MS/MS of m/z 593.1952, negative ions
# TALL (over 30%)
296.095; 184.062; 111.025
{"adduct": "[2M-H]-", "formula": "C14H16FNO5", "name": "4-[3-(2-fluorophenoxy)propanoyl]morpholine-2-carboxylic acid", "smiles": "O=C(O)C1CN(C(=O)CCOc2ccccc2F)CCO1", "instrument": "Bruker timsTOF Pro 2", "collision_energy": "stepped 20/40/60 eV", "ccs": "229.4"}
